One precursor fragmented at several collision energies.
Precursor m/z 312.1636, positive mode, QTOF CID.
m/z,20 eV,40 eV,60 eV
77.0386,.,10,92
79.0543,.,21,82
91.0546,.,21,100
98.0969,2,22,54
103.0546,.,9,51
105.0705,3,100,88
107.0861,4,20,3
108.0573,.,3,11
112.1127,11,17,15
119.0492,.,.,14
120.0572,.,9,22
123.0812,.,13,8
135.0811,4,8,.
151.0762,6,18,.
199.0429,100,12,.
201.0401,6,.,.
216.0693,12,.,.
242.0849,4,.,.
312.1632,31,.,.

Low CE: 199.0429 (C9H11O3S+) most intense. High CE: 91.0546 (C7H7+) most intense.
{"adduct": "[M+H]+", "formula": "C16H25NO3S", "smiles": "COc1cc(C)c(C)cc1S(=O)(=O)N1C(C)CCCC1C"}
